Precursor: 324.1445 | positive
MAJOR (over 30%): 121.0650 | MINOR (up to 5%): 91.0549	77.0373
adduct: [M+H]+
candidate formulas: C16H21NO6 (+1.0 ppm), C17H22FNO2S (+5.2 ppm), C12H20F3N5S (-6.0 ppm), C9H21F4N5OS (-9.5 ppm); 34 CHNOPSFCl formulas within 10 ppm
formula: C16H21NO6
fragments: 121.0650 C8H9O+
groups: carboxylic acid; amide; methoxy; benzene ring; morpholine
smiles: COc1cccc(COC(C)C(=O)N2CCOCC2C(=O)O)c1
instrument: Bruker timsTOF Pro 2
collision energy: 20 eV
ccs: 167.0
